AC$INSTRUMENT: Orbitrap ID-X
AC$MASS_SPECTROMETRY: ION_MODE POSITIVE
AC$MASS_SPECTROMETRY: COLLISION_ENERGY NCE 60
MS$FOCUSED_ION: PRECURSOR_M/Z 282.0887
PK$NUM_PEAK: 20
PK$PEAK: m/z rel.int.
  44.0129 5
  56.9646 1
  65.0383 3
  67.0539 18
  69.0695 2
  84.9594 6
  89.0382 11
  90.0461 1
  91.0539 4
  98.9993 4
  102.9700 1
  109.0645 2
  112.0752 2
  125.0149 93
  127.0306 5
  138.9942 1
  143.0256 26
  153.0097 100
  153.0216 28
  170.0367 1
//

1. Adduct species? [M+H]+
2. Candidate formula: C14H16ClNO3
3. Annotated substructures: carboxylic acid; amide; benzene ring; aryl chloride
4. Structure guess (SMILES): Cc1ccc(C(=O)NC2CCC(C(=O)O)C2)cc1Cl
